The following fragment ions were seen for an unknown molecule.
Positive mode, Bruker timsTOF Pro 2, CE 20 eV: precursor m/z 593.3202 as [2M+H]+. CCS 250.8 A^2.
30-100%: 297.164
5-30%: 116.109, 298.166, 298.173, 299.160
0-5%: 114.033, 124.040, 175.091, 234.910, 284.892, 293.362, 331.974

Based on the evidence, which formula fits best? C15H24N2O2S. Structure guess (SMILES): CC(CNC(=O)NC1CCC(O)CC1)Cc1cccs1.
